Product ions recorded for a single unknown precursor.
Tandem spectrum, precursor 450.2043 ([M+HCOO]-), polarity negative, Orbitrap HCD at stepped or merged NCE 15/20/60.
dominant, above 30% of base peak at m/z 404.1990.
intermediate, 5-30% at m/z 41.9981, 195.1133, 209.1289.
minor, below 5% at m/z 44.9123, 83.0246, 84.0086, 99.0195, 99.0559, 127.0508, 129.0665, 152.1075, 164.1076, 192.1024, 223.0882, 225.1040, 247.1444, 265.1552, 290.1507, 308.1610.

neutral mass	405.2064
neutral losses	CH2O2 (formic acid from the adduct) to 404.1990
formula	C21H28FN3O4
rdbe	9
groups	amide; imide; alcohol; urea; benzene ring; aryl fluoride
smiles	CC1CC(C)CC2(C1)NC(=O)N(CC(=O)NC(C)C(O)c1ccc(F)cc1)C2=O
